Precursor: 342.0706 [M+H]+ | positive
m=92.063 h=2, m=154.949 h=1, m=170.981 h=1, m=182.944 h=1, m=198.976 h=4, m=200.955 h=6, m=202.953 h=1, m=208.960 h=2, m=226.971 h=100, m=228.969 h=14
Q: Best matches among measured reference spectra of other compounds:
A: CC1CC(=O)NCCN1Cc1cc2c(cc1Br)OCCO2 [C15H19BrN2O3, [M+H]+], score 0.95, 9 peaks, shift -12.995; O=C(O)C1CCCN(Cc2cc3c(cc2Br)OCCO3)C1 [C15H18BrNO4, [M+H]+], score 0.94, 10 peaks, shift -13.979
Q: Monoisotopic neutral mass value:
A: 341.0627
Q: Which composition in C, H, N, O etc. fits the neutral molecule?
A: C15H20BrNO3
Q: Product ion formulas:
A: 226.971 C9H8BrO2+; 200.955 C7H6BrO2+; 198.976 C8H8BrO+
Q: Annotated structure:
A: OCC1CCN(Cc2cc3c(cc2Br)OCCO3)CC1
Q: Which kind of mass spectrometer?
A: Bruker timsTOF Pro 2
Q: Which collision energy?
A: 40 eV
Q: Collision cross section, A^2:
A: 167.0
